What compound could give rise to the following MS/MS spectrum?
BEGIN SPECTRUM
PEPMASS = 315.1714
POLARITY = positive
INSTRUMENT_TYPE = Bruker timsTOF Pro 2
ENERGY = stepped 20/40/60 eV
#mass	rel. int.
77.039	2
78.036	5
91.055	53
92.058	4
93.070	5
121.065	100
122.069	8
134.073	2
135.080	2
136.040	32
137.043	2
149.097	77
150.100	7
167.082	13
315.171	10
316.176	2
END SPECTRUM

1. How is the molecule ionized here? [M+H]+
2. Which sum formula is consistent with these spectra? C18H22N2O3
3. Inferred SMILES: COc1ccccc1CC(C)N(C)C(=O)c1cccnc1OC
